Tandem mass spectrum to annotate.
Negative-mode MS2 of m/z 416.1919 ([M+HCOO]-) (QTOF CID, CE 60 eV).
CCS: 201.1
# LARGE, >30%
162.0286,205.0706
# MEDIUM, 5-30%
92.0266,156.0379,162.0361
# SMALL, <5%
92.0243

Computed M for [M+HCOO]-: 416.1919 - 44.9982 = 371.1937
Taking C17H24F3N5O from the 48 candidates at 10 ppm (+1.1 ppm error, RDBE 7).
Annotated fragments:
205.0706 C7H8F3N4-, loss of C11H17NO3
162.0286 C5H3F3N3-, loss of C13H22N2O3
156.0379 C6H4F2N3-, loss of C12H21FN2O3
Structural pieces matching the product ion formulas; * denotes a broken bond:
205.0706 *NCCNc1nccc(C(F)(F)F)n1
162.0286 *Nc1nccc(C(F)(F)F)n1
Confirmed: NC1C2CCCC1CC(C(=O)NCCNc1nccc(C(F)(F)F)n1)C2 (C17H24F3N5O).
